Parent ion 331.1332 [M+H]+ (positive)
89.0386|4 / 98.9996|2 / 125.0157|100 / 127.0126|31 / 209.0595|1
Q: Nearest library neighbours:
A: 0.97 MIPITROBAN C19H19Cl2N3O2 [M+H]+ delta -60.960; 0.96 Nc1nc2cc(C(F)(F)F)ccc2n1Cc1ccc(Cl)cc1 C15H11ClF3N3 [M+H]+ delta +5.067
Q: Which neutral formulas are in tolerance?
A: C13H20FN4O3P (+0.7 ppm), C17H19ClN4O (+3.6 ppm), C9H23ClN6O3S (+5.6 ppm), C13H23N4O2PS (-6.1 ppm); 63 CHNOPSFCl formulas within 10 ppm
Q: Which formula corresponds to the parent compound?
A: C17H19ClN4O
Q: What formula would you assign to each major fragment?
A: 125.0157 C7H6Cl+, 89.0386 C7H5+
Q: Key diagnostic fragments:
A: 125.0157 = chlorobenzyl
Q: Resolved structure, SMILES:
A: O=C(Nc1ncn(Cc2ccc(Cl)cc2)n1)C1CC12CCCC2
Q: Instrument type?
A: Bruker timsTOF Pro 2
Q: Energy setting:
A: 40 eV
Q: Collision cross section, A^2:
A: 187.3
